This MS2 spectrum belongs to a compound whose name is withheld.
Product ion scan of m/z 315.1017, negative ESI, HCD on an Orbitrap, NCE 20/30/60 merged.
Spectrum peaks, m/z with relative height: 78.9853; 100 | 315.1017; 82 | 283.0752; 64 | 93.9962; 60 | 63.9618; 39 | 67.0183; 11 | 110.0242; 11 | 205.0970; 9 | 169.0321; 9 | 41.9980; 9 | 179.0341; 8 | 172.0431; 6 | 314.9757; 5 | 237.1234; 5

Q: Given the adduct [M-H]-, what is the neutral mass? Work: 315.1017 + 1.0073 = 316.1090 Da.
Mass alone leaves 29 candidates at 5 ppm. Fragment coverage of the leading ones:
C11H22F2N2O2S2 -0.3 ppm, 72%
C13H20N2O5S -1.0 ppm, 100%
C10H21FN2O6S -4.6 ppm, 87%
Annotation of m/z 205.0970 as C11H13N2O2- requires C13H20N2O5S; C10H21FN2O6S cannot supply it.
We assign C13H20N2O5S, which fits the MS/MS peaks best (-1.0 ppm; RDBE = 5).
With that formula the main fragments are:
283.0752 C12H15N2O4S-, loss of methanol (CH4O)
93.9962 CH4NO2S-, loss of C12H15NO3
78.9853 CH3O2S-, loss of C12H16N2O3
67.0183 C4H3O-, loss of C9H16N2O4S
63.9618 O2S-, loss of C13H19N2O3
Give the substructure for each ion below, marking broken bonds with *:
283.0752 *C1(CNC(=O)c2ccoc2)CCN(S(C)(=O)=O)CC1
93.9962 *N(*)S(C)(=O)=O
78.9853 *S(C)(=O)=O
67.0183 *c1ccoc1
Result: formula C13H20N2O5S, SMILES COC1(CNC(=O)c2ccoc2)CCN(S(C)(=O)=O)CC1
